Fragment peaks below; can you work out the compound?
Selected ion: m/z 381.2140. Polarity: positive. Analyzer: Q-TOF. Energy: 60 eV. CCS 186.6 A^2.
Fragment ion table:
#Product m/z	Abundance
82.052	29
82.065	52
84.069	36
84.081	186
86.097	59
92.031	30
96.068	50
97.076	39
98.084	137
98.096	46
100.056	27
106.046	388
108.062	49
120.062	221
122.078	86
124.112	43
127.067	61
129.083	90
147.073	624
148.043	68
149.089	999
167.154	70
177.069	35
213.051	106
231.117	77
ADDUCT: [M+H]+
FORMULA: C16H30F2N4O2S
SMILES: O=S(=O)(N1CCC(N2CCCCC2)CC1)N1CCN(CC(F)F)CC1
NAME: 1'-{[4-(2,2-difluoroethyl)piperazin-1-yl]sulfonyl}-1,4'-bipiperidine
